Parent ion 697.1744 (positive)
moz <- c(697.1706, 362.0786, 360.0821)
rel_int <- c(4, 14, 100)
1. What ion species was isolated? [2M+Na]+
2. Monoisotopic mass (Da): 337.0919
3. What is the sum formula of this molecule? C15H19N3O2S2
4. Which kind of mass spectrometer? Bruker timsTOF Pro 2
5. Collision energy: 20 eV
6. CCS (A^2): 247.7
